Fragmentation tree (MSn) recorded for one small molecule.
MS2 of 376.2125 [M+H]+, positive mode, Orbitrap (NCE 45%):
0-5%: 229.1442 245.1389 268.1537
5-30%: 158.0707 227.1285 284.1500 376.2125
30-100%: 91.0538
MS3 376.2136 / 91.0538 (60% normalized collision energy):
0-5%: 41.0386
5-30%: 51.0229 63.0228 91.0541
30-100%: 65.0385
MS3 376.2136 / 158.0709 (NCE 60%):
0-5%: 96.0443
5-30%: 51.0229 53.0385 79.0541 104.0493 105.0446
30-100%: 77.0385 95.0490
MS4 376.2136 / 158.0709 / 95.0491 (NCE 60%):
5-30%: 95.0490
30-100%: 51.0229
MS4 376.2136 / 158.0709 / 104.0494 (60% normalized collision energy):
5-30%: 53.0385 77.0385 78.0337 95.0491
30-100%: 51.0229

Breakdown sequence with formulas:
C22H26N5O+, minus C15H19N5O gives C7H7+
C22H26N5O+, minus C13H18N2O gives C9H8N3+, minus C2H2N2 gives C7H6N+
{"formula": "C22H25N5O", "name": "N-BENZYL-N,5,7-TRIMETHYL-4-(PYRROLIDIN-1-YL)PYRIDO[2,3-D]PYRIMIDINE-2-CARBOXAMIDE", "smiles": "Cc1cc(C)c2c(N3CCCC3)nc(C(=O)N(C)Cc3ccccc3)nc2n1"}
